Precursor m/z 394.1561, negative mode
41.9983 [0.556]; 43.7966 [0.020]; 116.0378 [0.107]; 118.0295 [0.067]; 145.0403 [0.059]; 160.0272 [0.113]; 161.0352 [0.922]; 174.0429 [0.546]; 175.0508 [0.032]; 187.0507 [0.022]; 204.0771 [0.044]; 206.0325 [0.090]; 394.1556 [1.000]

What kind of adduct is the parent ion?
[M-H]-
Predicted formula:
C22H22FN3O3
Annotate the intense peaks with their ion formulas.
174.0429 C9H6N2O2-, 161.0352 C8H5N2O2-, 160.0272 C8H4N2O2-, 116.0378 C7H4N2-, 41.9983 CNO-
Structural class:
Organooxygen compounds / Carbonyl compounds
Identify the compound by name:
Ketanserin
Tentative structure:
O=C(c1ccc(F)cc1)C1CCN(CCn2c(=O)[nH]c3ccccc3c2=O)CC1
Instrument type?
Orbitrap ID-X, MSn scans merged into one pseudo-MS2
Collision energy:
merged NCE 20/40/60
